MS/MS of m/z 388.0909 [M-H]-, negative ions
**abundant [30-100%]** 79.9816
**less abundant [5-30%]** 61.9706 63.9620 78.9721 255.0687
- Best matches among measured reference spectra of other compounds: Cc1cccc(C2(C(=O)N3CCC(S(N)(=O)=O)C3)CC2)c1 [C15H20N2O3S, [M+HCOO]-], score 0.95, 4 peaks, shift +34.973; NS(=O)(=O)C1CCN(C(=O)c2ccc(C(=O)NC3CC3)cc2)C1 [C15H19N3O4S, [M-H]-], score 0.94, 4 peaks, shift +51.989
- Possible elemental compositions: C17H19N5O2S2 (+0.4 ppm), C17H11N9O3 (-0.8 ppm), C13H22ClF2N3O4S (-1.5 ppm), C12H20ClF3N5O2P (-3.5 ppm), C14H18ClF2N7S (-4.9 ppm); 155 CHNOPSFCl formulas within 10 ppm
- What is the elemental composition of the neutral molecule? C17H19N5O2S2
- Formula, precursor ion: C17H18N5O2S2-
- Tentative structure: Cc1sc2nc(-c3cccnc3)nc(N3CCC(S(N)(=O)=O)C3)c2c1C
- Instrument: Bruker timsTOF Pro 2
- CE: 60 eV
- CCS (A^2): 197.7
